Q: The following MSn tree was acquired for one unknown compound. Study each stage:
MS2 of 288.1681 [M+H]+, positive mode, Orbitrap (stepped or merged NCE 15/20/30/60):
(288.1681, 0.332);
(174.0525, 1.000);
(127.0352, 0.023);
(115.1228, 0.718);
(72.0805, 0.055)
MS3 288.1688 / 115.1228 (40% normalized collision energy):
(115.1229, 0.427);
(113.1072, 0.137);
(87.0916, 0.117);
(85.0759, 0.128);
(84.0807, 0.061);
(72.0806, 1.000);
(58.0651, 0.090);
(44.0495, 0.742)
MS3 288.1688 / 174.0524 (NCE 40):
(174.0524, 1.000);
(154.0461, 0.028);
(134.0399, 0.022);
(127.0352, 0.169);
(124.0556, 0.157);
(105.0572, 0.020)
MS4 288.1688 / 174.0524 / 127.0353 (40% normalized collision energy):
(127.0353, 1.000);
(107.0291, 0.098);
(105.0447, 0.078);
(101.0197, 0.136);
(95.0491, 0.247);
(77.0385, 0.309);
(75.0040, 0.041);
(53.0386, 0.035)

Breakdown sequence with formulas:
C14H21F3N3+, minus C8H6F3N gives C6H15N2+
C14H21F3N3+, minus C6H14N2 gives C8H7F3N+, minus CH2FN gives C7H5F2+
Provide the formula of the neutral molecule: C14H20F3N3. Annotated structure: CCN1CCN(Cc2ccc(N)cc2C(F)(F)F)CC1.
